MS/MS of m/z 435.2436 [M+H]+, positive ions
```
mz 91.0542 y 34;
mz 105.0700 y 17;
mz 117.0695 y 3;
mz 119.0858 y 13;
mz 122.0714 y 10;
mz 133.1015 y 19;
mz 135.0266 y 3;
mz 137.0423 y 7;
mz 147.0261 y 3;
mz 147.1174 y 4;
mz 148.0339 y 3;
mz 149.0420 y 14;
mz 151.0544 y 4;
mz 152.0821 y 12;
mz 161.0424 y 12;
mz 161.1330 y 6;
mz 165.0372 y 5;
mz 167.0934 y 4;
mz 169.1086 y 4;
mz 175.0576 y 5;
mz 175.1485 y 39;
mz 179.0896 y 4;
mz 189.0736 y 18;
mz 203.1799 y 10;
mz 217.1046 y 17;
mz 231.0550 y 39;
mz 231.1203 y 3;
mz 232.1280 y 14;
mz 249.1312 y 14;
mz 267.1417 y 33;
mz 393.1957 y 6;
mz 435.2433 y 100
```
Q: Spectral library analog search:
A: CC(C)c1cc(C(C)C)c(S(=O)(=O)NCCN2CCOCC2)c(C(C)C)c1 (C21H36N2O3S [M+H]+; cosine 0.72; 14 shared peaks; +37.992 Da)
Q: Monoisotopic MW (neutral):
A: 434.2352
Q: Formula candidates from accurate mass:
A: C27H31FN2O2 (-1.5 ppm), C22H34N4O3S (+2.7 ppm), C16H31FN8O5 (-8.8 ppm), C15H37F2N6O2PS (-9.5 ppm), C18H35F4N2O3P (+9.6 ppm); 102 CHNOPSFCl formulas within 10 ppm
Q: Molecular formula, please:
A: C22H34N4O3S
Q: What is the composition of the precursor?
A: C22H35N4O3S+
Q: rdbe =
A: 8
Q: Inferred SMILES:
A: CC(C)c1cc(C(C)C)c(S(=O)(=O)NCc2nnc(C3CCOC3)[nH]2)c(C(C)C)c1
Q: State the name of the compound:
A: N-{[5-(oxolan-3-yl)-4H-1,2,4-triazol-3-yl]methyl}-2,4,6-tris(propan-2-yl)benzene-1-sulfonamide
Q: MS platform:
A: Bruker timsTOF Pro 2
Q: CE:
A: stepped 20/40/60 eV
Q: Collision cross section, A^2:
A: 215.1
